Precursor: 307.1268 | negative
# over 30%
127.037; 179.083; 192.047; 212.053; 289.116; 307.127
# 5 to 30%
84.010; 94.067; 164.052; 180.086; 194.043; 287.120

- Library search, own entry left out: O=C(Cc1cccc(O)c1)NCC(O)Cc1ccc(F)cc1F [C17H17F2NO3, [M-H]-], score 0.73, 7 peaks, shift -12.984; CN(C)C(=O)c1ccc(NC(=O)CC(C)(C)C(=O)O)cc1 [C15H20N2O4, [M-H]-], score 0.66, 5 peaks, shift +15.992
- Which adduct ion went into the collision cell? [M-H]-
- Monoisotopic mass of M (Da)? 308.1336
- Composition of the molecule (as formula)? C16H18F2N2O2
- Formula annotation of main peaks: 289.116 C16H15F2N2O-, 212.053 C10H8F2NO2-, 192.047 C10H7FNO2-, 179.083 C9H11N2O2-, 127.037 C7H5F2-
- Structure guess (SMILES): N#CC1(C(=O)NCC(O)Cc2ccc(F)cc2F)CCCC1
- Instrument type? Bruker timsTOF Pro 2
- Collision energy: 20 eV
- CCS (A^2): 171.2
